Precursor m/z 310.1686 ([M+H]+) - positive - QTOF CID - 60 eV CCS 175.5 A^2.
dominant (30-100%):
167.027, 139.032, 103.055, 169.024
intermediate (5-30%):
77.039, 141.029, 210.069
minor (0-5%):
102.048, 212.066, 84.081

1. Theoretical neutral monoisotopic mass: 309.1608
2. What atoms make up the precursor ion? C16H25ClN3O+
3. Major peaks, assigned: 167.027 C9H8ClO+; 139.032 C8H8Cl+; 103.055 C8H7+
4. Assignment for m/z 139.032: C8H8Cl+
5. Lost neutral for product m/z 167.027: C7H17N3
6. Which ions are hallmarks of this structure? 77.039 = phenyl
7. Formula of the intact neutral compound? C16H24ClN3O
8. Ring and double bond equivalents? 6
9. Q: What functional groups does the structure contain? amide; tertiary amine; benzene ring; piperazine; aryl chloride
10. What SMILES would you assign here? Cc1cc(Cl)c(C(=O)NCCN2CCN(C)CC2)cc1C
